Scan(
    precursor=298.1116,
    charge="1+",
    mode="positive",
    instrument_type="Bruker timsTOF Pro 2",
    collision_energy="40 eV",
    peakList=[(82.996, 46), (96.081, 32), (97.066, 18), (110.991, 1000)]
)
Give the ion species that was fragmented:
[M+H]+
Give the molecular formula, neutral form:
C14H19NO4S
Tentative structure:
CCOC1CC(NC(=O)c2ccsc2)(C(=O)O)C1(C)C
